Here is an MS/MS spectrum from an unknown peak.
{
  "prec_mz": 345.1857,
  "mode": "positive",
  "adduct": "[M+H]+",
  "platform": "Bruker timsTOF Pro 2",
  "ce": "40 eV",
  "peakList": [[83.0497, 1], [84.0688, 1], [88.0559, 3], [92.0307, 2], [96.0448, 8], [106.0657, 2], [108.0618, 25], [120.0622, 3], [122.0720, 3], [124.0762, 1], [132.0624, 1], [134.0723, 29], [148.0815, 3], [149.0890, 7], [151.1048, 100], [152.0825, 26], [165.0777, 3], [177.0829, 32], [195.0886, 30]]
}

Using [M+H]+, the arithmetic 345.1857 - 1.0073 gives 344.1784 Da for M.
The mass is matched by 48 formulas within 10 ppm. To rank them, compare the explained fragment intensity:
C14H22F2N6O2 +3.5 ppm, 100%
C11H23F3N6O3 +0.1 ppm, 97%
C9H23ClF2N10 +6.0 ppm, 95%
C15H26FN4O2P +2.0 ppm, 91%
C11H26F2N6O2S -6.3 ppm, 86%
Scoring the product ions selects C14H22F2N6O2 (mass error +3.5 ppm, RDBE 6).
Which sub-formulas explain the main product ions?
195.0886 C8H11N4O2+, loss of C6H12F2N2
177.0829 C7H11F2N2O+, loss of C7H12N4O
151.1048 C6H13F2N2+, loss of C8H10N4O2
108.0618 C4H8F2N+, loss of C10H15N5O2
96.0448 C5H6NO+, loss of C9H17F2N5O
Annotation: N1(C(=O)NCc2nnc(C3CCCO3)[nH]2)CCN(CC(F)F)CC1, C14H22F2N6O2
